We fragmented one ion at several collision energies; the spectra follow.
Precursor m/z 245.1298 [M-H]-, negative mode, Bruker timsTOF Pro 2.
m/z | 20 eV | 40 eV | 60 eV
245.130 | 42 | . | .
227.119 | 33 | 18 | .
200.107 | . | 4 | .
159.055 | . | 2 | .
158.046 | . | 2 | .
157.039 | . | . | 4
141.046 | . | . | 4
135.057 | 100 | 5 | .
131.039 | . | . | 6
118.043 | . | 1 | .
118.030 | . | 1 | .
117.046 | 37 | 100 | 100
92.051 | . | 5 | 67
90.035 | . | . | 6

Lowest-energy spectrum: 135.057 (C7H7N2O-) on top. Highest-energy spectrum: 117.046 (C7H5N2-) on top.
Fragments	227.119 C14H15N2O-, 135.057 C7H7N2O-, 117.046 C7H5N2-, 92.051 C6H6N-
Formula	C14H18N2O2
Smiles	c1(NC(=O)CC2CCCC2)ccccc1C(N)=O
